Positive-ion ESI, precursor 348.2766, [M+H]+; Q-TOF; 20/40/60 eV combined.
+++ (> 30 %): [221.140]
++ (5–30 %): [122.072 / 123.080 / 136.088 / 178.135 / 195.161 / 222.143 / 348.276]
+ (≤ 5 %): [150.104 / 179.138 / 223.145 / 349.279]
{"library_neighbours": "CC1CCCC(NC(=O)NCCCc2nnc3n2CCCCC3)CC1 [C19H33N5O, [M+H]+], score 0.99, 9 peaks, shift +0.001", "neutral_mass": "347.2685", "formula": "C19H33N5O", "smiles": "CC1CCC(NC(=O)NCCCc2nnc3n2CCCCC3)C(C)C1", "name": "1-(2,4-dimethylcyclohexyl)-3-(3-{5H,6H,7H,8H,9H-[1,2,4]triazolo[4,3-a]azepin-3-yl}propyl)urea"}
